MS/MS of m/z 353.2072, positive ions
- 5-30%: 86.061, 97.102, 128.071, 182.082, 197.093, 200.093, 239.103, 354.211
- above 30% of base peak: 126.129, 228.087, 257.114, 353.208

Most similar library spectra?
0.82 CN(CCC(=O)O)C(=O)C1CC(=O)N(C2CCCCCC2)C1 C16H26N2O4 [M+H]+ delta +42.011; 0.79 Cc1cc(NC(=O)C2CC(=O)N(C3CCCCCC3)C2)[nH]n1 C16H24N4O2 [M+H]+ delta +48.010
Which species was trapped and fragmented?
[M+H]+
Formulas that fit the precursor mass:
C18H28N2O5 (+0.3 ppm), C18H34ClFOS (-1.0 ppm), C21H33ClS (+2.2 ppm), C18H37ClS2 (-7.4 ppm), C22H28N2S (+7.4 ppm); 37 CHNOPSFCl formulas within 10 ppm
Which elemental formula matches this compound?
C18H28N2O5
Q: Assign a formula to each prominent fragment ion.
257.114 C11H17N2O5+, 239.103 C11H15N2O4+, 228.087 C10H14NO5+, 197.093 C9H13N2O3+, 128.071 C6H10NO2+, 126.129 C8H16N+, 97.102 C7H13+, 86.061 C4H8NO+
Structure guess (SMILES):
CC1CCC(N2CC(C(=O)N3CCOC(CC(=O)O)C3)CC2=O)CC1
MS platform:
Bruker timsTOF Pro 2
Collision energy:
stepped 20/40/60 eV
CCS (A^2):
186.5
